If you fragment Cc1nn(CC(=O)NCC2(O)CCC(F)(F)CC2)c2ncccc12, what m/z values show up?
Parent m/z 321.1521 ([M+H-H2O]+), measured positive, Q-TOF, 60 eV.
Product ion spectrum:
- moderate: 91.0541, 93.0474, 105.0455, 117.0562, 118.0515, 118.0542, 119.0605, 129.0469, 134.0713
- major: 92.0504, 109.0444, 146.0718
Ion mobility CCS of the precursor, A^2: 175.5
